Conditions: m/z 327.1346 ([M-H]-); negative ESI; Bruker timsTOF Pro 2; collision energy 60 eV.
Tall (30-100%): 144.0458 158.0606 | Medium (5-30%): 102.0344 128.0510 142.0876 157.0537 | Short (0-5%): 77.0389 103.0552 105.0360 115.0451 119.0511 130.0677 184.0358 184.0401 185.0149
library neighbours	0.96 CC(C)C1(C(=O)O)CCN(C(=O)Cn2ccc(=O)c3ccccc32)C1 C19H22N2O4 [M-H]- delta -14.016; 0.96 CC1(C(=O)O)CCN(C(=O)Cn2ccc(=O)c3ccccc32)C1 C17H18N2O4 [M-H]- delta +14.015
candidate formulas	C18H20N2O4 (-1.3 ppm), C10H22ClFN6O3 (-2.2 ppm), C9H19F3N8S (+4.0 ppm), C16H19F3N2O2 (+6.1 ppm), C8H19ClF2N10 (-9.7 ppm); 52 CHNOPSFCl formulas within 10 ppm
formula	C18H20N2O4
smiles	O=C(O)C1(C)CN(C(=O)Cn2ccc(=O)c3ccccc32)CC1C
name	(3S,4S)-3,4-dimethyl-1-[2-(4-oxo-1,4-dihydroquinolin-1-yl)acetyl]pyrrolidine-3-carboxylic acid
